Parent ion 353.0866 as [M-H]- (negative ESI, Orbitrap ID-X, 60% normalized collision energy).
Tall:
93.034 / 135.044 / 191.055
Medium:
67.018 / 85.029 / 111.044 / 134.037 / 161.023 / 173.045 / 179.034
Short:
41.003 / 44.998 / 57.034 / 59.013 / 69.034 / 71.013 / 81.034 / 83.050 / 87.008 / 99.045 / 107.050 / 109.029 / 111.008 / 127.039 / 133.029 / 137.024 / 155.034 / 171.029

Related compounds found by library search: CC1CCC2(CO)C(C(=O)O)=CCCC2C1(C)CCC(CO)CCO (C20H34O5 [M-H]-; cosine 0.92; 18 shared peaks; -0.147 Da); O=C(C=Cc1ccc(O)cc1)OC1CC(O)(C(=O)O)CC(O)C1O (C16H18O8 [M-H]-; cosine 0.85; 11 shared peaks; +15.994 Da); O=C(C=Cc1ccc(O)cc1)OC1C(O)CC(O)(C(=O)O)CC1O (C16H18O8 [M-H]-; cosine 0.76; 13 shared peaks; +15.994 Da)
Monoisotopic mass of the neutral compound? 354.0951
Formula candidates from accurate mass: C22H20Cl2 (-0.9 ppm), C11H17F6N2O2P (+2.0 ppm), C9H19Cl2F3N6O (-3.0 ppm), C16H18O9 (-3.4 ppm); 60 CHNOPSFCl formulas within 5 ppm
Chemical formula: C16H18O9
Product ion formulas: 191.055 C7H11O6-, 173.045 C7H9O5-, 135.044 C8H7O2-, 93.034 C6H5O-, 85.029 C4H5O2-
Which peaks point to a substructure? 191.055 = quinate, 179.034 = caffeate, 59.013 = acetate or sugar cross-ring ion
Identify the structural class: Alcohols and polyols
In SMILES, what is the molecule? O=C(C=Cc1ccc(O)c(O)c1)OC1C(O)CC(O)(C(=O)O)CC1O
What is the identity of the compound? Cryptochlorogenic acid
Literature-reported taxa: Prunus domestica, Morus alba, Cynara cardunculus, Coffea canephora and 22 more
